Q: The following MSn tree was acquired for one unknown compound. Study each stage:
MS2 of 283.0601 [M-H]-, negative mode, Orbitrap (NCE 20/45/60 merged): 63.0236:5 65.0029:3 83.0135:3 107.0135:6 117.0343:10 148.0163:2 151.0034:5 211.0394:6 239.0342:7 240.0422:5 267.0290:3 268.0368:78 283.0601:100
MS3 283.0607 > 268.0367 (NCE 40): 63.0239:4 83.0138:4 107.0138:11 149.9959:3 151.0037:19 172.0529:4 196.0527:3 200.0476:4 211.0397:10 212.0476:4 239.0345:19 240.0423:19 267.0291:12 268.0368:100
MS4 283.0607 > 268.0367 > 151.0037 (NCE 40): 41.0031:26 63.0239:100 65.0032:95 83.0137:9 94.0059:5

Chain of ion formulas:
C16H11O5- -(CH3)-> C15H8O5-
Question: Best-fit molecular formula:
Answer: C16H12O5
Question: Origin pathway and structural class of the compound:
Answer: Shikimates and Phenylpropanoids; Flavonoids
Question: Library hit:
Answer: Genkwanin
Question: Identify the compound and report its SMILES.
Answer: COc1cc(O)c2c(=O)cc(-c3ccc(O)cc3)oc2c1
Question: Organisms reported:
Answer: Salvia rosmarinus, Daphne genkwa, Salvia yosgadensis and 89 more
